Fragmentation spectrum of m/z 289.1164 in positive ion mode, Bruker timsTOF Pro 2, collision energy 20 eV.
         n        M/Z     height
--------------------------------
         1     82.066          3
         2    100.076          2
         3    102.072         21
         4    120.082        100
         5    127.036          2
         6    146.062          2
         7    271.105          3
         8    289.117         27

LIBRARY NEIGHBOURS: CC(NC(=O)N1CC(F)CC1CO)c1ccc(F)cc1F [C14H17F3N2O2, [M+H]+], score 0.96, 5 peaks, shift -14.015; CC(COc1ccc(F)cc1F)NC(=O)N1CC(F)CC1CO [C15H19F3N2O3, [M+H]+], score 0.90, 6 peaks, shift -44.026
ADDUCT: [M+H]+
NEUTRAL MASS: 288.1086
CANDIDATE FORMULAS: C13H15F3N2O2 (+1.9 ppm), C11H12N8O2 (+2.8 ppm), C10H22ClFN2O2S (+5.8 ppm), C15H22ClFS (-8.2 ppm); 34 CHNOPSFCl formulas within 10 ppm
FORMULA: C13H15F3N2O2
FRAGMENTS: 120.082 C5H11FNO+; 102.072 C5H9FN+
GROUPS: alcohol, urea, benzene ring, pyrrolidine, aryl fluoride
SMILES: O=C(NCc1ccc(F)c(F)c1)N1CC(F)CC1CO
